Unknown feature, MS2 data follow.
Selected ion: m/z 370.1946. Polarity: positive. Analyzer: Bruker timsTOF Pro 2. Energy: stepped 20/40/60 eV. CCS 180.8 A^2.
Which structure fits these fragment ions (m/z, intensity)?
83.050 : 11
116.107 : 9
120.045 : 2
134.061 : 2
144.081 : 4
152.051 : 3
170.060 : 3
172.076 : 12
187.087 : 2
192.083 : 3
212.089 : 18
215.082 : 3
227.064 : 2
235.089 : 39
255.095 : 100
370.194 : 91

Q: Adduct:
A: [M+H]+
Q: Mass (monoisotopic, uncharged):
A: 369.1864
Q: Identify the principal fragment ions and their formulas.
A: 255.095 C12H13F2N2O2+, 212.089 C11H12F2NO+, 116.107 C6H14NO+, 83.050 C5H7O+
Q: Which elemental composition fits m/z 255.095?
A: C12H13F2N2O2+
Q: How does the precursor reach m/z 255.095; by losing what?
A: C6H13NO
Q: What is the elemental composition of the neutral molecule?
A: C18H25F2N3O3
Q: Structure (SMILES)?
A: CN(CC1CCOC1)C(=O)NC1CCN(c2ccccc2OC(F)F)C1
